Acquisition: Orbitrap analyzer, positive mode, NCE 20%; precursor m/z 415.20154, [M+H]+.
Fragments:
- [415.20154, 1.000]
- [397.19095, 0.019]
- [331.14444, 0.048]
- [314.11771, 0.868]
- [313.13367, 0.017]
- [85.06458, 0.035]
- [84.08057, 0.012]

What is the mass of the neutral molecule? 414.1943
Interpreted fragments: 331.14444 C21H19N2O2+; 314.11771 C21H16NO2+; 85.06458 C5H9O+
Product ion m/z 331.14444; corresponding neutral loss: C5H8O
From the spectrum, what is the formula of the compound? C26H26N2O3
Calc. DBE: 15
Structural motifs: amide; benzene ring
SMILES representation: O=C(NCC1CCCO1)c1cccc(NC(=O)C(c2ccccc2)c2ccccc2)c1
What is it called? 3-[(diphenylacetyl)amino]-N-(tetrahydro-2-furanylmethyl)benzamide
